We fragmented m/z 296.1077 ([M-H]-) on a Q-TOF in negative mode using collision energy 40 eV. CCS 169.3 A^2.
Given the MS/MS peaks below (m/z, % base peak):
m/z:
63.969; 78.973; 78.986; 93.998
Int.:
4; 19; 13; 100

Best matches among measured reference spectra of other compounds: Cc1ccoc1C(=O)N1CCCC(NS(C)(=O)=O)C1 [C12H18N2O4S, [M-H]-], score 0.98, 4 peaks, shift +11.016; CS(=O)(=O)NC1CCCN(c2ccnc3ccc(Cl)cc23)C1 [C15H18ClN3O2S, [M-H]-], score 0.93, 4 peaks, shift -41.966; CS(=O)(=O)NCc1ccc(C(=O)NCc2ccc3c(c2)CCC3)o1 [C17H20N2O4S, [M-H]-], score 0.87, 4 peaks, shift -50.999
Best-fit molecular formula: C13H19N3O3S
Fragment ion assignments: 93.998 CH4NO2S-, 78.986 CH3O2S-, 78.973 HNO2S-
What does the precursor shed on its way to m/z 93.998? C12H14N2O
Structure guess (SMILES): CS(=O)(=O)NCC1CCCCN1C(=O)c1ccccn1
